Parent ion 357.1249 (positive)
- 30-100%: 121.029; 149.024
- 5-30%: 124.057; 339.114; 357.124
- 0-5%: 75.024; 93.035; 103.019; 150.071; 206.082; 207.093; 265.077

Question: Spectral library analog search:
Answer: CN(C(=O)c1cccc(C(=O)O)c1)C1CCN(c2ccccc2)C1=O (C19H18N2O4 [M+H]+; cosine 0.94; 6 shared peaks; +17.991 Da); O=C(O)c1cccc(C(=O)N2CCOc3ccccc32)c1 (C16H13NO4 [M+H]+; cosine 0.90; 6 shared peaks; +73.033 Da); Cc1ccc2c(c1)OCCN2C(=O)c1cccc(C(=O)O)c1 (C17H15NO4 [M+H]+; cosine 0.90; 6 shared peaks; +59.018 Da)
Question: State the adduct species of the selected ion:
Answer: [M+H]+
Question: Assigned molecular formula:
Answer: C19H17FN2O4
Question: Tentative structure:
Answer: CN(C(=O)c1cccc(C(=O)O)c1)C1CCN(c2ccccc2F)C1=O
Question: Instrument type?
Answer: Bruker timsTOF Pro 2
Question: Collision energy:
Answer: stepped 20/40/60 eV
Question: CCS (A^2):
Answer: 185.2
